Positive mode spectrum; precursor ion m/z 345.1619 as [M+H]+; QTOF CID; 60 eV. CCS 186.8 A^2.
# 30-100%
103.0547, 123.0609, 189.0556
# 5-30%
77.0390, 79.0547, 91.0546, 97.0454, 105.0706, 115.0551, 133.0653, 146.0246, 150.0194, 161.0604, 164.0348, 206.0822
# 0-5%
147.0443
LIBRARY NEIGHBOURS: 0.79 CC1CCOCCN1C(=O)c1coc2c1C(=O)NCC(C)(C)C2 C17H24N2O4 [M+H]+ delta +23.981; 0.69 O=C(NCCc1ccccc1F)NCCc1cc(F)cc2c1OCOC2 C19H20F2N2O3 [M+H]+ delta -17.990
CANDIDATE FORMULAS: C17H26FO4P (-1.9 ppm), C10H23F2N6O3P (+2.6 ppm), C19H21FN2O3 (+2.9 ppm), C13H30Cl2N4S (-6.4 ppm); 62 CHNOPSFCl formulas within 10 ppm
FORMULA: C19H21FN2O3
SMILES: Cc1ccc(CNC(=O)c2coc3c2C(=O)NCC(C)(C)C3)cc1F
